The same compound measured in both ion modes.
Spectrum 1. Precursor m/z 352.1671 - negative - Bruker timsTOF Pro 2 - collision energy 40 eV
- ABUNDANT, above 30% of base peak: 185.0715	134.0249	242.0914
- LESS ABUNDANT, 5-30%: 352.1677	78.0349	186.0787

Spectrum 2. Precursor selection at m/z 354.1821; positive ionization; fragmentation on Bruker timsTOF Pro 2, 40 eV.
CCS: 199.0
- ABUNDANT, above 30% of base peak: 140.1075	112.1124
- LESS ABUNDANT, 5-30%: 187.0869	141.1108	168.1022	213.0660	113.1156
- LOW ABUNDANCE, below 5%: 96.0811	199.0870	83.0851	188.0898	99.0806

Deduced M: 353.1744 from 352.1671 as [M-H]-; 353.1748 from 354.1821 as [M+H]+.
FORMULA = C20H23N3O3
FRAGMENTS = from the [M+H]+ precursor, 213.0660 C12H9N2O2+; 187.0869 C11H11N2O+; 168.1022 C9H14NO2+; 140.1075 C8H14NO+; 112.1124 C7H14N+
SMILES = O=C(CN1CCCCCCC1=O)Nc1ccc(Oc2ccncc2)cc1
